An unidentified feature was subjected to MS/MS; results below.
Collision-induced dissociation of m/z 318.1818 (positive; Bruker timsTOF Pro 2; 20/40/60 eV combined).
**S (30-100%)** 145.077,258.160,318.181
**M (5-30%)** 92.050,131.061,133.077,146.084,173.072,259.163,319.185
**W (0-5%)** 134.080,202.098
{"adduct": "[M+H]+", "neutral_mass": "317.1739", "precursor_ion": "C17H24N3O3+", "fragments": "258.160 C15H20N3O+, 173.072 C10H9N2O+, 145.077 C9H9N2+, 133.077 C8H9N2+, 131.061 C8H7N2+", "formula": "C17H23N3O3", "rdbe": "8", "groups": "ester, amide, methoxy, benzene ring, imidazole", "smiles": "COC(=O)C(CC(C)C)NC(=O)Cn1c(C)nc2ccccc21"}
